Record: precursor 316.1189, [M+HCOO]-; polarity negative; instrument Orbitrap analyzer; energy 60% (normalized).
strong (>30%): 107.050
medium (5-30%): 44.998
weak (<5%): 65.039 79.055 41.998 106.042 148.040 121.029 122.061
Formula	C16H17NO3
Rdbe	9
Smiles	COc1cccc(CNC(=O)Cc2cccc(O)c2)c1
